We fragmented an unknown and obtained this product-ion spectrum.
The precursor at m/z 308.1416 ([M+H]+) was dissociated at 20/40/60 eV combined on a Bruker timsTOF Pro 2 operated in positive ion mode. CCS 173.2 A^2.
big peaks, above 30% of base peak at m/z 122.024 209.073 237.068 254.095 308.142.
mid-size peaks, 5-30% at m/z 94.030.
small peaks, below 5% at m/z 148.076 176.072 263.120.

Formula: C15H18FN3O3
Smiles: NC(=O)C1CC(F)CN1C(=O)c1ccnc(OC2CCC2)c1
